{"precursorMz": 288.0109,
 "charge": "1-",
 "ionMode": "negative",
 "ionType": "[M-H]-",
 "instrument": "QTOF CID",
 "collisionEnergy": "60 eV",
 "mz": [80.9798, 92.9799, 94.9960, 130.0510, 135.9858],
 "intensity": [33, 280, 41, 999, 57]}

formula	C11H12ClNO4S
smiles	O=C(O)C1CN(C(=O)Cc2ccc(Cl)s2)CCO1
